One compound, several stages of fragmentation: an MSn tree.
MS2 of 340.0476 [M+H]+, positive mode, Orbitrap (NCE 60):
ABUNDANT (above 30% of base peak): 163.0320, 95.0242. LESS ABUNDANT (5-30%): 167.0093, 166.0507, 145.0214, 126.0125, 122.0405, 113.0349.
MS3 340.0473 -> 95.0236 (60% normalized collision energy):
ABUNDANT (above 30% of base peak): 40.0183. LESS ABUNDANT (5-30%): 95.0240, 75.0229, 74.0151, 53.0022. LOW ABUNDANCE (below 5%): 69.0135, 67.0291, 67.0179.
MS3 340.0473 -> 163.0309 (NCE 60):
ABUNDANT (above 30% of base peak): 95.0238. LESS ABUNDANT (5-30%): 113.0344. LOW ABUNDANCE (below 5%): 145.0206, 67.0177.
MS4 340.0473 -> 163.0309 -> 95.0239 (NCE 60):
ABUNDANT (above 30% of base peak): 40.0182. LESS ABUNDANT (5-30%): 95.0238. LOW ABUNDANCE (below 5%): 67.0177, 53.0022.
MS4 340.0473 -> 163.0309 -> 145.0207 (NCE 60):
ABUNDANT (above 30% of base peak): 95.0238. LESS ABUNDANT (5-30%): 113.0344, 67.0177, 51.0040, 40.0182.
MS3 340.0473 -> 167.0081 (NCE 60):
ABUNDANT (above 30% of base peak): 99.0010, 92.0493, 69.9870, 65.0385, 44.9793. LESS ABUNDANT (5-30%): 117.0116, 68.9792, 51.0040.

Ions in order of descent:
C13H9F3N5OS+ -(C9H6F3N3S)-> C4H3N2O+
Q: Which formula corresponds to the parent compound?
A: C13H8F3N5OS
Q: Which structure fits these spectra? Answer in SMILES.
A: c1(F)ccc(-c2nsc(NC(=O)c3ccn(C(F)F)n3)n2)cc1
